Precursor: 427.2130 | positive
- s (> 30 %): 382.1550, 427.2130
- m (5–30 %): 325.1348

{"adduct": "[M+H]+", "formula": "C26H26N4O2", "fragments": "382.1550 C24H20N3O2+, 325.1348 C22H17N2O+", "class": "Organoheterocyclic compounds > Indoles and derivatives > Indolecarboxylic acids and derivatives", "groups": "amide, tertiary amine, benzene ring, indole", "name": "MEK inhibitor", "smiles": "CNC(=O)c1ccc2c(C(=Nc3cccc(CN(C)C)c3)c3ccccc3)c(O)[nH]c2c1", "instrument": "Orbitrap ID-X", "collision_energy": "NCE 20"}
